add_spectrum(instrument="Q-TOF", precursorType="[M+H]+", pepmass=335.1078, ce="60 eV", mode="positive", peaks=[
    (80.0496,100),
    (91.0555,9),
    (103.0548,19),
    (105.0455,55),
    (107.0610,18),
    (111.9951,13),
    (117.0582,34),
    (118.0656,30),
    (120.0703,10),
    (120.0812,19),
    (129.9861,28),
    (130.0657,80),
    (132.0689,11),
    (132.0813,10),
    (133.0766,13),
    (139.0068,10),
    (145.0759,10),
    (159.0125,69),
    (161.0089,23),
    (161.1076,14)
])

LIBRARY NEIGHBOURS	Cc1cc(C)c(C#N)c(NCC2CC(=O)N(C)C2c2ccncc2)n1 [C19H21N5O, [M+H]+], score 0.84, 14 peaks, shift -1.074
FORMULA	C16H16ClFN4O
FRAGMENTS	161.1076 C10H13N2+, 159.0125 C6H5ClFN2+, 129.9861 C5H2ClFN+, 120.0812 C8H10N+, 118.0656 C8H8N+, 111.9951 C5H3ClN+, 103.0548 C8H7+, 80.0496 C5H6N+
GROUPS	lactam, pyridine, aryl fluoride, aryl chloride
SMILES	CN1C(=O)CC(CNc2ncc(Cl)cc2F)C1c1ccncc1
NAME	(4S,5R)-4-{[(5-chloro-3-fluoropyridin-2-yl)amino]methyl}-1-methyl-5-(pyridin-4-yl)pyrrolidin-2-one
